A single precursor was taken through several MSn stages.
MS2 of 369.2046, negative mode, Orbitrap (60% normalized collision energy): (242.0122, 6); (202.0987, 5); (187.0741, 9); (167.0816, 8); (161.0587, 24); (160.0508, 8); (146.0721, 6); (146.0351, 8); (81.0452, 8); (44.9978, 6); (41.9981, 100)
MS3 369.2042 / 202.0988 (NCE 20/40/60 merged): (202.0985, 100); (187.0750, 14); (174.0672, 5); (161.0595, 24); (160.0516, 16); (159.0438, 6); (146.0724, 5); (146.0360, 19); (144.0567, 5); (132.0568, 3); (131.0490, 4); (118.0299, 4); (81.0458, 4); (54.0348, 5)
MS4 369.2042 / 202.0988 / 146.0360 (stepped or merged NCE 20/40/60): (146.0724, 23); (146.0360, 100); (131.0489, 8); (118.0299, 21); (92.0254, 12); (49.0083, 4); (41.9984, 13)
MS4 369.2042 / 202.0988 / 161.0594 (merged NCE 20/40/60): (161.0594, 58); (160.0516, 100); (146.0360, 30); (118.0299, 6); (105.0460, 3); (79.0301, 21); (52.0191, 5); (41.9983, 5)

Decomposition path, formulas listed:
C19H25N6O2-, minus C8H13N3O gives C11H12N3O-, minus C4H8 gives C7H4N3O-
C19H25N6O2-, minus C8H13N3O gives C11H12N3O-, minus C3H5 gives C8H7N3O-
Question: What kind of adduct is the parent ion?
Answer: [M-H]-
Question: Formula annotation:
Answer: C19H26N6O2
Question: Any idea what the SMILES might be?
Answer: Cc1nn(C)c(C)c1CC(=O)NC1CC(=O)N(C2CC2)C1c1ccnn1C
